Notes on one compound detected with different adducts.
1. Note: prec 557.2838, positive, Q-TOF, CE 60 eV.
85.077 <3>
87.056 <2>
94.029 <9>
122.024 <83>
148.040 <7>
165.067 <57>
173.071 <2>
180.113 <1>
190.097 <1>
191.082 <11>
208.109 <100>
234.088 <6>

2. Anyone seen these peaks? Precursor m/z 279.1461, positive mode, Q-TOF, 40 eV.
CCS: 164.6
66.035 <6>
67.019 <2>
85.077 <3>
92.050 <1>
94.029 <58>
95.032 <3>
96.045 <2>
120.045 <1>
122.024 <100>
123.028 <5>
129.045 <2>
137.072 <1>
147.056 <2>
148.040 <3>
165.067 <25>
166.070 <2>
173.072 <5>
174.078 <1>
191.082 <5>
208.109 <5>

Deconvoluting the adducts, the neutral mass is 278.1383 from 557.2838 as [2M+H]+; 278.1388 from 279.1461 as [M+H]+.
formula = C13H18N4O3
fragments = from the [M+H]+ precursor, 191.082 C10H11N2O2+; 165.067 C8H9N2O2+; 122.024 C6H4NO2+; 94.029 C5H4NO+; 66.035 C4H4N+
smiles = CCNC(=O)N1CCN(C(=O)c2cc[nH]c(=O)c2)CC1
